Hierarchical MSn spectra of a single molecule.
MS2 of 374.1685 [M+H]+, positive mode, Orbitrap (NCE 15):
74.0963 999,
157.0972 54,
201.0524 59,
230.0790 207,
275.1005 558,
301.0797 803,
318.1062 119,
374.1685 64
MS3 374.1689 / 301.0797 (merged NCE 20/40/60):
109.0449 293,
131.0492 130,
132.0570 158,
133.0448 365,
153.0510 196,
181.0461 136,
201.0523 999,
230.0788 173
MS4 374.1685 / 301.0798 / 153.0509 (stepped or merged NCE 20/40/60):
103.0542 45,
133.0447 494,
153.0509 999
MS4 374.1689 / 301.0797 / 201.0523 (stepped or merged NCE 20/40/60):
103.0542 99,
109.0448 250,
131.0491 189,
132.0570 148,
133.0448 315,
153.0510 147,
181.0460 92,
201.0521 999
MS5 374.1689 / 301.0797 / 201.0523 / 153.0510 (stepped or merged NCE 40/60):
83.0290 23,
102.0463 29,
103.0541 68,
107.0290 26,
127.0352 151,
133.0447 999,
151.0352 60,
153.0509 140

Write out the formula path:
C17H23F3N3O3+, minus C4H11N gives C13H12F3N2O3+, minus C4H5FN2O3 gives C9H7F2+
C17H23F3N3O3+, minus C4H11N gives C13H12F3N2O3+, minus C3H4N2O2 gives C10H8F3O+, minus CHFO gives C9H7F2+
- Suggest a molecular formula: C17H22F3N3O3
- Annotation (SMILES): CC(C)(C)NC(=O)NC(=O)CNC1Cc2ccccc2OC1C(F)(F)F
